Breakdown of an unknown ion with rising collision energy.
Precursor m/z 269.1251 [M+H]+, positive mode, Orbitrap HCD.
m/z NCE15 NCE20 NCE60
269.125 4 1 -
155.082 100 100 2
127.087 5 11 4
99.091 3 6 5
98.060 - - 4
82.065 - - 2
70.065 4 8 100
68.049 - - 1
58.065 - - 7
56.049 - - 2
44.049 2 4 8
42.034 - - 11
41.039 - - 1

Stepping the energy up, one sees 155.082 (C7H11N2O2+) lose its lead to 70.065 (C4H8N+).
Formula	C11H16N4O4
Class	Amino acids, peptides, and analogues
Name	Dexrazoxane
Smiles	CC(CN1CC(=O)NC(=O)C1)N1CC(=O)NC(=O)C1
